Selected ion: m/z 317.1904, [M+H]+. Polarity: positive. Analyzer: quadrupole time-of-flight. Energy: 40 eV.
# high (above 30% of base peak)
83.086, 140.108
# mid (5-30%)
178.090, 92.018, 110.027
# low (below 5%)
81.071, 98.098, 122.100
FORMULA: C15H28N2O3S
SMILES: CN(C(=O)NCCS(=O)(=O)CC1CCC1)C1CCCCC1
NAME: 3-(2-cyclobutylmethanesulfonylethyl)-1-cyclohexyl-1-methylurea
